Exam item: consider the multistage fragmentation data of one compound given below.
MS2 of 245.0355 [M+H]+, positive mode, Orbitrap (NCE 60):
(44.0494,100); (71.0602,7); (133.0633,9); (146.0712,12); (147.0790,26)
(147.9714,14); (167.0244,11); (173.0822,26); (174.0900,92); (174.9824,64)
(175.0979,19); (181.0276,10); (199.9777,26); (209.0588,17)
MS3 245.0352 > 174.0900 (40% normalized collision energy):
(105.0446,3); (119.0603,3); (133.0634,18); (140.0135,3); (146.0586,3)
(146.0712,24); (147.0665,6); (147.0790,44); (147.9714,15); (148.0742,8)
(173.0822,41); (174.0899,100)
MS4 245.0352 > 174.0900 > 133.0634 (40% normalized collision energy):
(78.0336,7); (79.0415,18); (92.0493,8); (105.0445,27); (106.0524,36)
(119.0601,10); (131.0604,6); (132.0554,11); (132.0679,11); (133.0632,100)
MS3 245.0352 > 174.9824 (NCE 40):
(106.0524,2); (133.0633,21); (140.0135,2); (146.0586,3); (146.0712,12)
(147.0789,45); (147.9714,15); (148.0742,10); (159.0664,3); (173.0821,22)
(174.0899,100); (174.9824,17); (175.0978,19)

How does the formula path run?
C9H11Cl2N4+ -(Cl2H)-> C9H10N4+ -(C2H3N)-> C7H7N3+
C9H11Cl2N4+ -(C3H6N2)-> C6H5Cl2N2+
formula	C9H10Cl2N4
class	Benzene and substituted derivatives / Halobenzenes
smiles	Nc1cc(Cl)c(NC2=NCCN2)c(Cl)c1
name	apraclonidine
